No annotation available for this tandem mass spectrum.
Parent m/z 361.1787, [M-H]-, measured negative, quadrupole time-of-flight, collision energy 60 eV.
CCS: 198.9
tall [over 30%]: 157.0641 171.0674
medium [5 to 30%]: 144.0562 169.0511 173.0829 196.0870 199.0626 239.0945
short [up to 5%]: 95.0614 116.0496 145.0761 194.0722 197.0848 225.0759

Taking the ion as [M-H]-, the neutral mass is 361.1787 + 1.0073 = 362.1860 Da.
Of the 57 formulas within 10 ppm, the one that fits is C20H22N6O (+1.3 ppm, RDBE 13).
My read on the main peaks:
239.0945 C13H11N4O-, loss of C7H10N2
199.0626 C10H7N4O-, loss of C10H14N2
173.0829 C9H9N4-, loss of C11H12N2O
171.0674 C9H7N4-, loss of C11H14N2O
145.0761 C9H9N2-, loss of C11H12N4O
144.0562 C8H6N3-, loss of C12H15N3O
Give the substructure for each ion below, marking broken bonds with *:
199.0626 *C(=O)NCc1cccc(-c2nnc[nH]2)c1
173.0829 *NCc1cccc(-c2nnc[nH]2)c1
171.0674 *NCc1cccc(-c2nnc[nH]2)c1
145.0761 *C1C2CCC1(c1ccnn1*)C2
Record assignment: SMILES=Cn1nccc1C12CCC(C1)C2C(=O)NCc1cccc(-c2nnc[nH]2)c1; formula=C20H22N6O
Heads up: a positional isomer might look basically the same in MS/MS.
